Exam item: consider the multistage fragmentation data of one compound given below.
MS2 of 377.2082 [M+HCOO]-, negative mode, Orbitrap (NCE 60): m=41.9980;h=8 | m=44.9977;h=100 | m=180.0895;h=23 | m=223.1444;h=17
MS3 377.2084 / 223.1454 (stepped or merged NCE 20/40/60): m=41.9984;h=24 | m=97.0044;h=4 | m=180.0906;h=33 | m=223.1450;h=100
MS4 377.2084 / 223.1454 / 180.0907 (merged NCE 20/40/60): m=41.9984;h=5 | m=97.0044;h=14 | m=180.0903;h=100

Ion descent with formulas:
C20H29N2O5-, minus C8H10O3 gives C12H19N2O2-, minus C3H7 gives C9H12N2O2-
Question: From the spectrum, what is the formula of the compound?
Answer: C19H28N2O3
Question: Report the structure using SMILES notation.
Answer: CC(C)C(NC(=O)OCc1ccccc1)C(=O)NC1CCCCC1
